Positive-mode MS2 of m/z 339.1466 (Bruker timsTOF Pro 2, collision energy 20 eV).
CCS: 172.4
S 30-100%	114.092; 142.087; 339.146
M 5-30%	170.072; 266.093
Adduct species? [M+H]+
Molecular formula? C18H18N4O3
SMILES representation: CN(C)C(=O)C1CCC(c2nc(-c3nccc4ccccc34)no2)O1
